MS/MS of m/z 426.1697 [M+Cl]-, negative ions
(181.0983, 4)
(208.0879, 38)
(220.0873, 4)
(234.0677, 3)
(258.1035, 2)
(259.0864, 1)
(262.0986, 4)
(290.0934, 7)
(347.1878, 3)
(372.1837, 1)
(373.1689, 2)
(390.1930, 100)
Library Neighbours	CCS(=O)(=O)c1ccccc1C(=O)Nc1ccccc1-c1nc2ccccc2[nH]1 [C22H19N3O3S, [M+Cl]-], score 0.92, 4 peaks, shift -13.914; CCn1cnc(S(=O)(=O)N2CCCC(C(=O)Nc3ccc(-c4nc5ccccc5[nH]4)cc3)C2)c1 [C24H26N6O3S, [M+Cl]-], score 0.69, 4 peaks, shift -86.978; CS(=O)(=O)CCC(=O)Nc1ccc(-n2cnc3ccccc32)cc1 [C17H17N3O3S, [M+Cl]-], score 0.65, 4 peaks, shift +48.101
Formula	C22H25N5O2
Smiles	CN(C)CCN1CC(C(=O)Nc2cccc(-c3nc4ccccc4[nH]3)c2)CC1=O
Instrument	Bruker timsTOF Pro 2
Collision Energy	40 eV
Ccs	208.1
